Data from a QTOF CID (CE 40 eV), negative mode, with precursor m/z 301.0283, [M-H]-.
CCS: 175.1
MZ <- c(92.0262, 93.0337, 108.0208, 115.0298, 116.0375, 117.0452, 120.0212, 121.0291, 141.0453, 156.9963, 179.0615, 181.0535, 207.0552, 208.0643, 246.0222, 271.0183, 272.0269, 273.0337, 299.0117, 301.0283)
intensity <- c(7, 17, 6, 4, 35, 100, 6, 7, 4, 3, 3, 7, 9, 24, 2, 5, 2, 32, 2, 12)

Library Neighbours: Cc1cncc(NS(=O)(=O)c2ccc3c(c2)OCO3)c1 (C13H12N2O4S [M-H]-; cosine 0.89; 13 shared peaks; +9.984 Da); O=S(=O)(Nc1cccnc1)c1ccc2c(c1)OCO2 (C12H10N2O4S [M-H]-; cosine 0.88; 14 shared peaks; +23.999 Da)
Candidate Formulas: C9H8ClF5N4 (-0.6 ppm), C14H10N2O4S (-1.8 ppm), C7H12F5O5P (+4.4 ppm), C9H13F3N2O2S2 (-4.9 ppm); 69 CHNOPSFCl formulas within 10 ppm
Formula: C14H10N2O4S
Precursor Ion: C14H9N2O4S-
Fragments: 273.0337 C13H9N2O3S-, 117.0452 C7H5N2-, 93.0337 C6H5O-
Smiles: N#Cc1ccccc1NS(=O)(=O)c1ccc2c(c1)OCO2
